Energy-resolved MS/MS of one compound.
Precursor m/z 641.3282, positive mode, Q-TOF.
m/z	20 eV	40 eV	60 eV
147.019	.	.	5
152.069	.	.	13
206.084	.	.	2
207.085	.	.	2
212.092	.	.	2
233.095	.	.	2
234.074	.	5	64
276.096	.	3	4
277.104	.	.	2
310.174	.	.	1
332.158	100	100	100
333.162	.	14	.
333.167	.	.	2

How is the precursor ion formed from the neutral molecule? [2M+Na]+. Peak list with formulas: 332.158 C15H23N3NaO4+, 152.069 C6H11NNaO2+. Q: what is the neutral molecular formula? C15H23N3O4. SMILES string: CC1(C(=O)O)CCN(C(=O)CCc2nc(C(C)(C)C)no2)C1.
